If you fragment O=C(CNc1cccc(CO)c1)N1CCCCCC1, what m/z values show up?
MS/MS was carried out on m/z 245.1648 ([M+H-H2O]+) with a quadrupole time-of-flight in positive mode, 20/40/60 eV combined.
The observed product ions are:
245.166:11
120.082:100
119.074:69
118.065:3
100.112:2
98.097:94
91.055:28
90.047:33
89.039:28
80.051:2
79.055:6
77.038:4
65.041:3
CCS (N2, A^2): 157.3
